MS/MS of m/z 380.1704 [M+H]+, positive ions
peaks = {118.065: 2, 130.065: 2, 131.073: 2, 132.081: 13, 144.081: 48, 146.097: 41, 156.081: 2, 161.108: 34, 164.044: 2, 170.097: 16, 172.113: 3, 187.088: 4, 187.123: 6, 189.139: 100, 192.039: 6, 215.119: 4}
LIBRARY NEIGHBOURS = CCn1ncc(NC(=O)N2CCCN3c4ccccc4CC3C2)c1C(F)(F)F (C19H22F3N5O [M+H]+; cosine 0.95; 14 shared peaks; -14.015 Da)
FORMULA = C18H20F3N5O
RDBE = 10
GROUPS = aniline nitrogen; urea; benzene ring; pyrazole; trifluoromethyl
SMILES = O=C(Nc1cnn(CC(F)(F)F)c1)N1CCCN2c3ccccc3CC2C1
NAME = N-[1-(2,2,2-trifluoroethyl)-1H-pyrazol-4-yl]-1H,2H,3H,4H,5H,11H,11aH-[1,4]diazepino[1,2-a]indole-2-carboxamide
INSTRUMENT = Bruker timsTOF Pro 2
COLLISION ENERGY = 40 eV
CCS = 186.6
